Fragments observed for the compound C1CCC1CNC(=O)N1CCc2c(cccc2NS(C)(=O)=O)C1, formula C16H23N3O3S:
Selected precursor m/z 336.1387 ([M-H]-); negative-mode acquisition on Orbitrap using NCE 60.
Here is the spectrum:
225.0706=24% = C10H13N2O2S-
147.0926=16% = C9H11N2-
146.0848=3% = C9H10N2-
145.0769=4% = C9H9N2-
78.9855=100% = CH3O2S-
76.9698=14% = CHO2S-
63.9620=41% = O2S-
